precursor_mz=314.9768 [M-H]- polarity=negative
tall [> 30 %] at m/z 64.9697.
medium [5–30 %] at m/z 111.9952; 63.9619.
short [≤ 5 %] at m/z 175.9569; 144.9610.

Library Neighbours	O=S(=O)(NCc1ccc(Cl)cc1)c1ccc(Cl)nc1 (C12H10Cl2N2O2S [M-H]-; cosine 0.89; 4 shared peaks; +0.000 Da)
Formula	C12H10Cl2N2O2S
Fragments	144.9610 C6H3Cl2-; 64.9697 HO2S-; 63.9619 O2S-
Smiles	O=S(=O)(NCc1ccncc1)c1cc(Cl)ccc1Cl
Name	2,5-dichloro-N-(pyridin-4-ylmethyl)benzenesulfonamide
Instrument	Orbitrap ID-X
Collision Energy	NCE 60%
